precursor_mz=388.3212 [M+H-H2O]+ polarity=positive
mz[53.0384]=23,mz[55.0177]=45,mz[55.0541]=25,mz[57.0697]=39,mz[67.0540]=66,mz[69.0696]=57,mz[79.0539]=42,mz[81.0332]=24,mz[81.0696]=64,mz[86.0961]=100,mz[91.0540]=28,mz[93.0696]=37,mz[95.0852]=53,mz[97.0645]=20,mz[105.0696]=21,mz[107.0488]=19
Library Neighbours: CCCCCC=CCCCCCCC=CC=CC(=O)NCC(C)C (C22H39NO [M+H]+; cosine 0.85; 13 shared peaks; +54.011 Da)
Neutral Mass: 405.3243
Candidate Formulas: C25H43NO3 (+0.5 ppm), C23H45F2NS (+1.0 ppm), C22H44FNO4 (-2.3 ppm), C20H44ClN5O (+2.6 ppm), C19H44N5O2P (+3.0 ppm); 7 CHNOPSFCl formulas within 5 ppm
Formula: C25H43NO3
Fragments: 95.0852 C7H11+, 86.0961 C5H12N+, 81.0696 C6H9+, 69.0696 C5H9+, 67.0540 C5H7+
Class: Piperidines / N-acylpiperidines
Groups: amide; piperidine; long alkyl chain
Smiles: CCCCCC=CC(CCCCCCCC=CC=CC(=O)N1CCCCC1)OO
Instrument: Orbitrap ID-X
Collision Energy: NCE 60
